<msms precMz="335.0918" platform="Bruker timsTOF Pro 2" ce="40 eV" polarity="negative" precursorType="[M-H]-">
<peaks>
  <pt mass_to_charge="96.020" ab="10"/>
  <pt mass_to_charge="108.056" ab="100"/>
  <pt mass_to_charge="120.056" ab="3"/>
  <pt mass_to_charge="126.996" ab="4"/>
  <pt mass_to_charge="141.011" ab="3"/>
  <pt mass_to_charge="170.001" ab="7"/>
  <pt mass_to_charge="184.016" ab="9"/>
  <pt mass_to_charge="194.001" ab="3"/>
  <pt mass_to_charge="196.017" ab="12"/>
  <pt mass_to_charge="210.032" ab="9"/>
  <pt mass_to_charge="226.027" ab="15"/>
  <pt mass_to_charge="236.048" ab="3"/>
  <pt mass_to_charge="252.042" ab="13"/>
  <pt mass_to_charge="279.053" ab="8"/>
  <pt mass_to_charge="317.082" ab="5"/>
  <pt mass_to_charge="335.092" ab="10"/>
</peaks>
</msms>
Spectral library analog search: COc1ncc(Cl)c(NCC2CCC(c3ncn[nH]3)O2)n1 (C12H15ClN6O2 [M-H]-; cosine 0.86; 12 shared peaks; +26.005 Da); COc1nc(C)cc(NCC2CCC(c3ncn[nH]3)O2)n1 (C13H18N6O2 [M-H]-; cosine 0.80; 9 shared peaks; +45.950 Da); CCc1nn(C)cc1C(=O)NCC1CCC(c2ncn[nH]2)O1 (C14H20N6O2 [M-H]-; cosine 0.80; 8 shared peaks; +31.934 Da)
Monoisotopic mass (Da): 336.0989
Which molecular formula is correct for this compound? C15H17ClN4O3
SMILES: c1(C2CCC(CNC(=O)c3ccc(Cl)c(OC)c3)O2)ncn[nH]1
